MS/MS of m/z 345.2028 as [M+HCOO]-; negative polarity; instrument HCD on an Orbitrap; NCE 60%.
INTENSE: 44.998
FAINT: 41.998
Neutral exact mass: 300.2049
Possible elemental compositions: C15H28N2O4 (-1.0 ppm), C16H29FN2S (+3.5 ppm), C8H25FN8O3 (+4.1 ppm)
Which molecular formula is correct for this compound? C15H28N2O4
Exercise: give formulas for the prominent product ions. 41.998 CNO-
What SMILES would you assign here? CC(C)C1CN(C(=O)NCCC2(O)CCOCC2)CCO1
